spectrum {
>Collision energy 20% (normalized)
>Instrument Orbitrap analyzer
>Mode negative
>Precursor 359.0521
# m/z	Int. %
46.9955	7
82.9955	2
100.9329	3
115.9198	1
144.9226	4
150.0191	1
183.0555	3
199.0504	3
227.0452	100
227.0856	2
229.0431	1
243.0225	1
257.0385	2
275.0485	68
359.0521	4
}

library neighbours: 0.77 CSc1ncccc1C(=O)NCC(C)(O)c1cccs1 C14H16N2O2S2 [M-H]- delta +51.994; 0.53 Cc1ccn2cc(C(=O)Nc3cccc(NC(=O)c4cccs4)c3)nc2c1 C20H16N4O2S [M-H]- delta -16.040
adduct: [M-H]-
formula: C17H16N2O3S2
groups: amide; alcohol; thioether; pyridine; furan; thiophene
smiles: CSc1ncccc1C(=O)NCC(O)(c1ccoc1)c1cccs1
